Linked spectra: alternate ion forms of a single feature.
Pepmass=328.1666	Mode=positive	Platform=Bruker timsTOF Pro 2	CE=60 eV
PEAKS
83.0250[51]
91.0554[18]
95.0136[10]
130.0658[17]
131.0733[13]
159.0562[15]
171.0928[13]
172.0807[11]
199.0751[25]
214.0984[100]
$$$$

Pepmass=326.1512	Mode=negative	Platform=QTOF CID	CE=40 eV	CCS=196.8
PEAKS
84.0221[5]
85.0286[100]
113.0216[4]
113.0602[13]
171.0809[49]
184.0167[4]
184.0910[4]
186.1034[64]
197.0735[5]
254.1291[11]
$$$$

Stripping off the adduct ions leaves 327.1593 from 328.1666 as [M+H]+, 327.1585 from 326.1512 as [M-H]-.
formula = C18H21N3O3
fragments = from the [M-H]- precursor, 254.1291 C15H16N3O-, 197.0735 C12H9N2O-, 186.1034 C11H12N3-, 113.0602 C6H9O2-, 85.0286 C4H5O2-
smiles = CCOC(=O)C1(C(=O)Nc2cc(-c3ccccc3C)nn2C)CC1
name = ethyl 1-{[1-methyl-3-(2-methylphenyl)-1H-pyrazol-5-yl]carbamoyl}cyclopropane-1-carboxylate
